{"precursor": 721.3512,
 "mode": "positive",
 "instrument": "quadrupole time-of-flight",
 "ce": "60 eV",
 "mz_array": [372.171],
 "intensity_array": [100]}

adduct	[2M+Na]+
neutral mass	349.1802
formula	C18H24FN3O3
